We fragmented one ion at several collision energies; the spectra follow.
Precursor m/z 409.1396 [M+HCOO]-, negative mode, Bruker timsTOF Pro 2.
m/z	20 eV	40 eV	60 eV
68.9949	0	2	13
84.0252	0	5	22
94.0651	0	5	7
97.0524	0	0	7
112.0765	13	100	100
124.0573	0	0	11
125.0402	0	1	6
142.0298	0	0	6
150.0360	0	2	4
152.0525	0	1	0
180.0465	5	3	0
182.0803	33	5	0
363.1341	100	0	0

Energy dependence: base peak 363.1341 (C16H19F4N2O3-) at low CE -> 112.0765 (C6H10NO-) at high CE.
Which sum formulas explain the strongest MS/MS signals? 363.1341 C16H19F4N2O3-, 182.0803 C7H11F3NO-, 124.0573 C7H7FN-, 112.0765 C6H10NO-, 68.9949 CF3-. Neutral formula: C16H20F4N2O3. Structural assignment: CC1(C)CN(C(=O)NCc2ccc(CO)c(F)c2)CC(C(F)(F)F)O1.
